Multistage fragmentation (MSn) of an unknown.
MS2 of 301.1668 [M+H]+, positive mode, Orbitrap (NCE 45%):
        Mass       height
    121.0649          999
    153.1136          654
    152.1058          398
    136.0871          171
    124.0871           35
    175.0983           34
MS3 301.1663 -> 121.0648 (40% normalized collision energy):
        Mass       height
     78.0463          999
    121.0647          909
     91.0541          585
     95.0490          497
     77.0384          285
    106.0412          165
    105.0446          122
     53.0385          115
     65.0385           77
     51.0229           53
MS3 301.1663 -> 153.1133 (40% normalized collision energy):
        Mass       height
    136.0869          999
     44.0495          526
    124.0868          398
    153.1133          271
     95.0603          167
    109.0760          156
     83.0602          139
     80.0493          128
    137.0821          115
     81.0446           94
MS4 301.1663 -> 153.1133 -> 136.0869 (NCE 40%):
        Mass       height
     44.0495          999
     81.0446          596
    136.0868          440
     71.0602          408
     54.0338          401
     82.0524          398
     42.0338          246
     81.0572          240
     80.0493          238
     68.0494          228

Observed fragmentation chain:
C16H21N4O2+ -(C8H12N4O)-> C8H9O+
C16H21N4O2+ -(C9H8O2)-> C7H13N4+ -(H3N)-> C7H10N3+
So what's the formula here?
C16H20N4O2
Structure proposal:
COc1ccc(CC(=O)NCc2ccnc(N(C)C)n2)cc1
